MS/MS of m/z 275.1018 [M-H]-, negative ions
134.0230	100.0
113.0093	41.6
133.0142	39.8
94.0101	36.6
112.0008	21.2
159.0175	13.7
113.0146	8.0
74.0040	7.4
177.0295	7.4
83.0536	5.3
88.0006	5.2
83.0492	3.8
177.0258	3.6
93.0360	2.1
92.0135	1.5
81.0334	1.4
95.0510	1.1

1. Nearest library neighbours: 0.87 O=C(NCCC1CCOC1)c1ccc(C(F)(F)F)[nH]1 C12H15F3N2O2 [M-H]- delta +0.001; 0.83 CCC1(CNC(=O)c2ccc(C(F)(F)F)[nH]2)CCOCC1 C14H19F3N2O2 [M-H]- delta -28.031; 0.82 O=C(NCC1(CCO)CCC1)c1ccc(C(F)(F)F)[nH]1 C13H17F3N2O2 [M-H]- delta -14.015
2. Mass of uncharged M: 276.1086
3. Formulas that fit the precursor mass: C14H19ClF2O (-0.6 ppm), C12H15F3N2O2 (+1.9 ppm), C9H16F4N2O3 (-2.3 ppm); 20 CHNOPSFCl formulas within 10 ppm
4. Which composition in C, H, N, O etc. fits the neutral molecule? C12H15F3N2O2
5. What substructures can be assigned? amide, alcohol, trifluoromethyl
6. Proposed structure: O=C(NCC1CCCC1O)c1ccc(C(F)(F)F)[nH]1
7. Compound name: N-{[(1R,2S)-2-hydroxycyclopentyl]methyl}-5-(trifluoromethyl)-1H-pyrrole-2-carboxamide
8. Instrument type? Bruker timsTOF Pro 2
9. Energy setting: 60 eV
10. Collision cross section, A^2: 160.2
